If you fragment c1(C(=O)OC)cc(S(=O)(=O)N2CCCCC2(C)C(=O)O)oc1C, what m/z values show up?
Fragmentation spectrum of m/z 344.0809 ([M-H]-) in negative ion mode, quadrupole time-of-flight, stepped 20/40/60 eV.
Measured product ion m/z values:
mz,intensity
65.003,5
139.040,100
203.002,83
218.013,3
300.091,10
344.081,23
